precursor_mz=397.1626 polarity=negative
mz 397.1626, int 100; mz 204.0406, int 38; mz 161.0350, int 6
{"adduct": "[M-H]-", "formula": "C19H22N6O4", "precursor_ion": "C19H21N6O4-", "fragments": "204.0406 C9H6N3O3-, 161.0350 C8H5N2O2-", "smiles": "Cc1[nH]ncc1CCCNC(=O)CCNC(=O)c1cc2cccc([N+](=O)[O-])c2[nH]1", "instrument": "Orbitrap ID-X", "collision_energy": "20% (normalized)"}
